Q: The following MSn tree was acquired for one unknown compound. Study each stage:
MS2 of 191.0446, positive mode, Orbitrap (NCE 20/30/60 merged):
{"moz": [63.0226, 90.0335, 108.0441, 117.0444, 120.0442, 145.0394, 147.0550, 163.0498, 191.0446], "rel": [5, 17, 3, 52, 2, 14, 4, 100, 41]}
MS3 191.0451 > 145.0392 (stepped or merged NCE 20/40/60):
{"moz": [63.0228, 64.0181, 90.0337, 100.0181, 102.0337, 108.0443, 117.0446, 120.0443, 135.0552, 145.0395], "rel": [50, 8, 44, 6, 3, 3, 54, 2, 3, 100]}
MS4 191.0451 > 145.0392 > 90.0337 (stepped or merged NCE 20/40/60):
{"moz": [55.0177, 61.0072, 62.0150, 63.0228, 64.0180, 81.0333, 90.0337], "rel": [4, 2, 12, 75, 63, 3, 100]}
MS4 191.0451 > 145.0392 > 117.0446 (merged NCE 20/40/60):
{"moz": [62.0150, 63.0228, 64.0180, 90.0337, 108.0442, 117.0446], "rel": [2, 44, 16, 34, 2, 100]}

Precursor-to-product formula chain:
C9H7N2O3+ -(CH2O2)-> C8H5N2O+ -(C2HNO)-> C6H4N+
C9H7N2O3+ -(CH2O2)-> C8H5N2O+ -(CO)-> C7H5N2+
{"adduct": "[M+H]+", "formula": "C9H6N2O3", "smiles": "O=C(O)c1ccc2c(=O)[nH]ccc2n1", "name": "5-oxo-5,6-dihydro-1,6-naphthyridine-2-carboxylic acid"}
